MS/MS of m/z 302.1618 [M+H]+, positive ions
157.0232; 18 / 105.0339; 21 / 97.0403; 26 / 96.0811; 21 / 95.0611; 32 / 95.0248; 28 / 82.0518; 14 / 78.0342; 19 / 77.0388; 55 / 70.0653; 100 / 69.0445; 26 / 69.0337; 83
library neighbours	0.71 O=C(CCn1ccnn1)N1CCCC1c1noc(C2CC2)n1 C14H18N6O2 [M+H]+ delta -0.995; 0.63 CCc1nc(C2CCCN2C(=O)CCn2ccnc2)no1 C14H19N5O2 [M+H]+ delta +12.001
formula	C15H19N5O2
fragments	105.0339 C7H5O+; 97.0403 C4H5N2O+; 96.0811 C6H10N+; 95.0611 C5H7N2+; 95.0248 C4H3N2O+; 70.0653 C4H8N+; 69.0445 C3H5N2+; 69.0337 C4H5O+
smiles	O=C(CCn1ccnc1)N1CCCC1c1noc(C2CC2)n1
instrument	Bruker timsTOF Pro 2
collision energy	60 eV
ccs	172.5
